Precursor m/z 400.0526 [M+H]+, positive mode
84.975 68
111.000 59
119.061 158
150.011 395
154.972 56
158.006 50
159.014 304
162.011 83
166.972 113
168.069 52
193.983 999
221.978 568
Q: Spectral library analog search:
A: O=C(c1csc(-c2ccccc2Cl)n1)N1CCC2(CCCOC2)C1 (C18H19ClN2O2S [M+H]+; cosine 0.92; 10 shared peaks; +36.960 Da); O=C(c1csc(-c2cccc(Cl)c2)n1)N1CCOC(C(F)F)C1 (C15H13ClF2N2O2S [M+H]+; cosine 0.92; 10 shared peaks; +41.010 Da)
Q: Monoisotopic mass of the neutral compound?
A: 399.0444
Q: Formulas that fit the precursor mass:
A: C19H14ClN3O3S (+2.2 ppm), C9H21Cl2FN5O3PS (-2.6 ppm), C17H11ClFN7S (-4.0 ppm), C10H22ClNO9S2 (+7.2 ppm), C17H13ClF3N3OS (+8.3 ppm); 213 CHNOPSFCl formulas within 10 ppm
Q: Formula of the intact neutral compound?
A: C19H14ClN3O3S
Q: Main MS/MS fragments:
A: 221.978 C10H5ClNOS+; 193.983 C9H5ClNS+; 159.014 C9H5NS+
Q: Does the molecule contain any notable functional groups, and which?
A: amide, carbamate, benzene ring, thiazole, aryl chloride
Q: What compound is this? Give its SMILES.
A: O=C(Nc1ccccc1N1CCOC1=O)c1csc(-c2cccc(Cl)c2)n1
Q: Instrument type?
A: Bruker timsTOF Pro 2
Q: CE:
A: 60 eV
Q: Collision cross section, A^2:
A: 187.5
